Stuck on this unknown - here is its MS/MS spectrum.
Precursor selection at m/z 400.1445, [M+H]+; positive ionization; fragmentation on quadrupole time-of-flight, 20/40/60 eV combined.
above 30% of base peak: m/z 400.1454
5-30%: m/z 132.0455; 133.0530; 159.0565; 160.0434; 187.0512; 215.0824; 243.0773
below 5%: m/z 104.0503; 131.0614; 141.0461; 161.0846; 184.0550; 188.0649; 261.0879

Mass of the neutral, [M+H]+ basis: 400.1445 - 1.0073 = 399.1372 Da
Taking C19H21N5O3S from the 132 candidates at 10 ppm (+1.8 ppm error, RDBE 12).
Diagnostic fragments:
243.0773 C13H11N2O3+, loss of C6H11N3S
215.0824 C12H11N2O2+, loss of C7H11N3OS
187.0512 C10H7N2O2+, loss of C9H15N3OS
184.0550 C7H10N3OS+, loss of C12H12N2O2
159.0565 C9H7N2O+, loss of C10H15N3O2S
141.0461 C9H5N2+, loss of C10H17N3O3S
Bond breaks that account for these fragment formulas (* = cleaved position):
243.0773 *C(=O)c1nn(-c2ccc(OCC)cc2)ccc1=O
215.0824 *c1nn(-c2ccc(OCC)cc2)ccc1=O
187.0512 *Oc1ccc(-n2ccc(=O)c(*)n2)cc1
184.0550 *C(=O)Nc1nnc(CC(C)C)s1
Candidate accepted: CCOc1ccc(-n2ccc(=O)c(C(=O)Nc3nnc(CC(C)C)s3)n2)cc1, C19H21N5O3S.
